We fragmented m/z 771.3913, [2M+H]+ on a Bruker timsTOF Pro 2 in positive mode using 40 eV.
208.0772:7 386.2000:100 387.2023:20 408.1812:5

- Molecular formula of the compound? C20H24FN5O2
- Ring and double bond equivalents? 11
- Tentative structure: O=C(NCc1nnc(C2CC2)n1C1CC1)c1ccc(N2CCOCC2)c(F)c1
